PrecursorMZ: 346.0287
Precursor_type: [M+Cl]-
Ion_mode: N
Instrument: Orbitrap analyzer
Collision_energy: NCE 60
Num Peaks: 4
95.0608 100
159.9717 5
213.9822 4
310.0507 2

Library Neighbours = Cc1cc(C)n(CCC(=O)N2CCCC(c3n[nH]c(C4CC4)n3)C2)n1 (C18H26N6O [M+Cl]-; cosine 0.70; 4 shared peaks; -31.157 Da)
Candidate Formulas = C14H15Cl2N3O (+0.3 ppm), C9H14FN3O6S (+1.8 ppm), C6H13ClF3N5O4 (-4.9 ppm); 34 CHNOPSFCl formulas within 5 ppm
Formula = C14H15Cl2N3O
Fragments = 95.0608 C5H7N2-
Smiles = Cc1cc(C)n(CCC(=O)Nc2cc(Cl)cc(Cl)c2)n1
